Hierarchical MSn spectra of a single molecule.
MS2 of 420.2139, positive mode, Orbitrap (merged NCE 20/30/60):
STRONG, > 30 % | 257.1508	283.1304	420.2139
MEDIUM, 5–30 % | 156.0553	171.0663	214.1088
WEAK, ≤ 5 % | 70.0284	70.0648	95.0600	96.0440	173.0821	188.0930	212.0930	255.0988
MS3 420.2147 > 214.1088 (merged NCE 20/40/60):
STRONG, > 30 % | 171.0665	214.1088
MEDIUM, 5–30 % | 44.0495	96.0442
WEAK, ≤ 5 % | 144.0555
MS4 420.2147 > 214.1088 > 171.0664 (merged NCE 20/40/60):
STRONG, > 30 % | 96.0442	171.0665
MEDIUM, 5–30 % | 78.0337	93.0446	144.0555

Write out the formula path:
C22H26N7O2+ -(C11H14N2O2)-> C11H12N5+ -(C2H5N)-> C9H7N4+
Q: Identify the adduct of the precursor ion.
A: [M+H]+
Q: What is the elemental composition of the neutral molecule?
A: C22H25N7O2
Q: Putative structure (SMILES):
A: COc1ccc(C)cc1NC(=O)N1CCN(c2ccc(Nc3ccccn3)nn2)CC1
